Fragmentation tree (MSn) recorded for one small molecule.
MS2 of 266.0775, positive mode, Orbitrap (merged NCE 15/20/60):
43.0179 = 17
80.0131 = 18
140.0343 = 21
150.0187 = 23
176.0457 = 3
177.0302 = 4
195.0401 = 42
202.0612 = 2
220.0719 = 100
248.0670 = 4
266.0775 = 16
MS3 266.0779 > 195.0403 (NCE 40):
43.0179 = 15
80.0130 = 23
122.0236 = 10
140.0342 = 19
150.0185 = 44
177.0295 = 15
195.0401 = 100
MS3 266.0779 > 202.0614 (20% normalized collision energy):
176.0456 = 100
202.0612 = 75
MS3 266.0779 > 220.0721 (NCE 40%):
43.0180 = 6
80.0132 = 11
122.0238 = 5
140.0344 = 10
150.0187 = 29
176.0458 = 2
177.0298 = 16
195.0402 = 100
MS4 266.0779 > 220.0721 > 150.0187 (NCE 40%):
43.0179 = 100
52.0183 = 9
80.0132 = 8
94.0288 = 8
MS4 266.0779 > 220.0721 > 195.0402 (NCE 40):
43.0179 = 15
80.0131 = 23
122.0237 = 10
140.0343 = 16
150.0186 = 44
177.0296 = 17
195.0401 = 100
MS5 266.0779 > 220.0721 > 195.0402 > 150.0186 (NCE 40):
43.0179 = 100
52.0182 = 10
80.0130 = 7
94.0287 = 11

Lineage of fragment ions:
C11H12N3O5+ -(CH4O3)-> C10H8N3O2+
C11H12N3O5+ -(CH2O2)-> C10H10N3O3+
Question: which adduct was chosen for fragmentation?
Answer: [M+H]+
Question: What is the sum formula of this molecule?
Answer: C11H11N3O5
Question: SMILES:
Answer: Cc1oc2nc[nH]c(=O)c2c1C(=O)NC(C)C(=O)O
